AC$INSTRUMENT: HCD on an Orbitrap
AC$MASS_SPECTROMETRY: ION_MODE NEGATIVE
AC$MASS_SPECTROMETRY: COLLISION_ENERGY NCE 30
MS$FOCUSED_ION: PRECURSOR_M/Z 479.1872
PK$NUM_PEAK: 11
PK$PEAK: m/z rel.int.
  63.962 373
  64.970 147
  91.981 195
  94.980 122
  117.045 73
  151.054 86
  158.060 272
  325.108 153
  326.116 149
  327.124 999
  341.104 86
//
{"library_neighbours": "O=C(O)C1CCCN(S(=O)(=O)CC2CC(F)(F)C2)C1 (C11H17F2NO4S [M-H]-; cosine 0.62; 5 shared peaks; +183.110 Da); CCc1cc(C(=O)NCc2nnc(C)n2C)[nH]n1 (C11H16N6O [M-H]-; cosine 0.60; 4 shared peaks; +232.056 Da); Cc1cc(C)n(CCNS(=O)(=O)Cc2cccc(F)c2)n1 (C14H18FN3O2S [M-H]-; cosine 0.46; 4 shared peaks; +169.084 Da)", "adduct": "[M-H]-", "neutral_mass": "480.1944", "candidate_formulas": "C24H28N6O3S (+0.2 ppm), C19H37ClF3N2O2PS (-1.9 ppm), C17H22F6N10 (+2.4 ppm), C26H34F2O2S2 (-4.9 ppm); 146 CHNOPSFCl formulas within 5 ppm", "formula": "C24H28N6O3S", "fragments": "91.981 CH2NO2S-, 64.970 HO2S-, 63.962 O2S-", "rdbe": "14", "smiles": "Cc1cc2cc(Oc3ccnc(Nc4cccc(CS(=O)(=O)NCCN(C)C)c4)n3)ccc2[nH]1", "name": "Sulfatinib"}
